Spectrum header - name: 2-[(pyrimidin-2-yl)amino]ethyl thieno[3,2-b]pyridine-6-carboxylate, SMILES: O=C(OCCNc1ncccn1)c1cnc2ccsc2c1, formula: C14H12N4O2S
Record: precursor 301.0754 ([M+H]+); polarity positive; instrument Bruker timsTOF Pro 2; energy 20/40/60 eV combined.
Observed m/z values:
Intense, above 30% of base peak: 122.072 [C6H8N3+]
Moderate, 5-30%: 80.050,95.061,134.006 [C7H4NS+],162.001 [C8H4NOS+],180.012 [C8H6NO2S+]
Faint, below 5%: 79.030 [C4H3N2+],81.047,96.057 [C4H6N3+],136.022 [C7H6NS+]
CCS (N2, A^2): 170.3
